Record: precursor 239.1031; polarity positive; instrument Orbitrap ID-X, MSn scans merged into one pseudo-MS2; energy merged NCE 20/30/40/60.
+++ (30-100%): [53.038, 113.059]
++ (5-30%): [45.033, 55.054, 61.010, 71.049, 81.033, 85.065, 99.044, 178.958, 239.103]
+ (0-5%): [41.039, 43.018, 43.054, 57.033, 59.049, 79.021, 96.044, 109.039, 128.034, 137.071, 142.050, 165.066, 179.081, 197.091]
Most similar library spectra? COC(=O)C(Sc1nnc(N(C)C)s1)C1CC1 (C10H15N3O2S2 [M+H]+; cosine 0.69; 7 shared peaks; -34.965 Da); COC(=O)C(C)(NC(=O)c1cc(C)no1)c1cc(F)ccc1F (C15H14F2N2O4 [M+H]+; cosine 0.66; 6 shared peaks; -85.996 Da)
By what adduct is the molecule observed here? [M+H-H2O]+
From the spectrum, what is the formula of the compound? C11H16N2O5
What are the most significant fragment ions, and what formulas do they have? 113.059 C6H9O2+, 99.044 C5H7O2+, 85.065 C5H9O+, 81.033 C5H5O+, 71.049 C4H7O+, 55.054 C4H7+, 53.038 C4H5+, 45.033 C2H5O+
What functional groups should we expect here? carboxylic acid, amide, methoxy
What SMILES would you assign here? C(C)(COC)(CC(=O)O)NC(=O)c1cc(C)on1
